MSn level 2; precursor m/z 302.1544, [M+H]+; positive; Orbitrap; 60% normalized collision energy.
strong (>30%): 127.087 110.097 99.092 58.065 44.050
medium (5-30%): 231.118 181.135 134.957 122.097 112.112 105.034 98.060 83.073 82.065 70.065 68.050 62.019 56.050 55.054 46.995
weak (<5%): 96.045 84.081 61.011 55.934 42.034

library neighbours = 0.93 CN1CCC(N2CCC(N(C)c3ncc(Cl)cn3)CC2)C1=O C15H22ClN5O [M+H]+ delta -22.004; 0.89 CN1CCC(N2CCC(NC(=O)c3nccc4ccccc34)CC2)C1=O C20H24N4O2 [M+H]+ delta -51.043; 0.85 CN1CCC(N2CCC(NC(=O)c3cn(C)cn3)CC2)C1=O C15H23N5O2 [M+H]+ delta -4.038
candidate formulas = C10H24FN3O4S (-0.1 ppm), C13H20F5NO (+2.1 ppm), C13H23N3O3S (+3.7 ppm); 13 CHNOPSFCl formulas within 5 ppm
formula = C13H23N3O3S
fragments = 127.087 C6H11N2O+; 110.097 C7H12N+; 99.092 C5H11N2+; 58.065 C3H8N+; 44.050 C2H6N+
groups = lactam; tertiary amine; sulfonamide; piperidine
smiles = CN1CCC(N2CCC(NS(=O)(=O)C3CC3)CC2)C1=O
